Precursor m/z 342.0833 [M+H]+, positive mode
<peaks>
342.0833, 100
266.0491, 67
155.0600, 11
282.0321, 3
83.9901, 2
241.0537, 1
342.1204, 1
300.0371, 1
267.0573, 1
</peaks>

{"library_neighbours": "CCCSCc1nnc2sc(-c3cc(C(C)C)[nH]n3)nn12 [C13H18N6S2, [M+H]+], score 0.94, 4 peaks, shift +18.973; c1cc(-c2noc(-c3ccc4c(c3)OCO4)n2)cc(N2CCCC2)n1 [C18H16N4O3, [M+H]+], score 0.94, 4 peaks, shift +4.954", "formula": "C16H15N5S2", "precursor_ion": "C16H16N5S2+", "smiles": "CC(C)SCc1nnc2sc(-c3cccc4cccnc34)nn12", "instrument": "Orbitrap ID-X", "collision_energy": "NCE 20"}
